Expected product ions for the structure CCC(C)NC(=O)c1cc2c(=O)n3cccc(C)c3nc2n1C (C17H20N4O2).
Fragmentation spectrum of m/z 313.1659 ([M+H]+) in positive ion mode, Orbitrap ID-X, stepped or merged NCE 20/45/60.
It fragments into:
LARGE, above 30% of base peak: 186.1028 214.0976 313.1661
MEDIUM, 5-30%: 57.0699 110.0601 143.0605 145.0762 169.0763 199.0742 212.0820 213.0899 240.0768 242.0799 257.1033
SMALL, below 5%: 68.0494 155.0606 171.0794 184.0871 226.0615
